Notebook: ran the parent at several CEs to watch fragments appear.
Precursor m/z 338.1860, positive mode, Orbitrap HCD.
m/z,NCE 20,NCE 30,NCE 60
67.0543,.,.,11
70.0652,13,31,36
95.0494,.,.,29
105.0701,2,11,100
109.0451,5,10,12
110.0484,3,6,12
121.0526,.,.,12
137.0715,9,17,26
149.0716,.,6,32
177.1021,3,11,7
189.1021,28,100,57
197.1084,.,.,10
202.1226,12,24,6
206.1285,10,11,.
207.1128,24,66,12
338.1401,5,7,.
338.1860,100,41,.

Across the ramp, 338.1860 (C20H24N3O2+) is the base peak at the low end and 105.0701 (C8H9+) at the high end.
1. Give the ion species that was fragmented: [M+H]+
2. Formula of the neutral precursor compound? C20H23N3O2
3. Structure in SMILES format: Cc1ccccc1CC(=O)N1CC(Cn2nc(C3CC3)ccc2=O)C1
